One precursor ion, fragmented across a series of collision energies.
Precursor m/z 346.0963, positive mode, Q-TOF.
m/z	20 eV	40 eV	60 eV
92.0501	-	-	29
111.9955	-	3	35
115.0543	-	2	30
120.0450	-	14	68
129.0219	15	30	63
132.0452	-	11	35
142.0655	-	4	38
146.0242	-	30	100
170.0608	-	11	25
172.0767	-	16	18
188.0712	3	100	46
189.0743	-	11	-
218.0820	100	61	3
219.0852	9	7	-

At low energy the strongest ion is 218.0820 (C12H12NO3+), but at high energy 146.0242 (C8H4NO2+) outgrows it.
Q: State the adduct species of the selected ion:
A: [M+H]+
Q: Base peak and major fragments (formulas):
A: 218.0820 C12H12NO3+, 188.0712 C11H10NO2+, 172.0767 C11H10NO+, 170.0608 C11H8NO+, 146.0242 C8H4NO2+, 142.0655 C10H8N+, 132.0452 C8H6NO+, 129.0219 C5H6ClN2+
Q: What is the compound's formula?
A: C17H16ClN3O3
Q: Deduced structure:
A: O=C(Nc1ccc(Cl)cn1)c1ccccc1NC(=O)C1CCOC1
Q: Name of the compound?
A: N-{2-[(5-chloropyridin-2-yl)carbamoyl]phenyl}oxolane-3-carboxamide
